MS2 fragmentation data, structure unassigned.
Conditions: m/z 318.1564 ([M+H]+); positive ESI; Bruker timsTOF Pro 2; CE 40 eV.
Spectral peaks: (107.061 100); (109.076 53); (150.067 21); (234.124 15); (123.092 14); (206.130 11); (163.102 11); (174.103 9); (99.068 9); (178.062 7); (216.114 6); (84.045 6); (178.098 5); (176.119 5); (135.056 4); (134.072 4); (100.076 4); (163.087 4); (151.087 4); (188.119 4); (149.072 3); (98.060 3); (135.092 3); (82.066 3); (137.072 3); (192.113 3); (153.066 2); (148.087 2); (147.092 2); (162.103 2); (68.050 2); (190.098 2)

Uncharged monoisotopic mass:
317.1488
Precursor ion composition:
C15H20N5O3+
What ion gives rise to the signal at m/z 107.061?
C6H7N2+
Neutral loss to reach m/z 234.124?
C3H4N2O
Formula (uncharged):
C15H19N5O3
What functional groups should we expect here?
amide; morpholine; pyrimidine
Report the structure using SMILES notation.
n1c(C(=O)N2CCOC(C)C2c2nc(C)no2)cc(C)nc1C
Compound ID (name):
(2R,3S)-4-(2,6-dimethylpyrimidine-4-carbonyl)-2-methyl-3-(3-methyl-1,2,4-oxadiazol-5-yl)morpholine
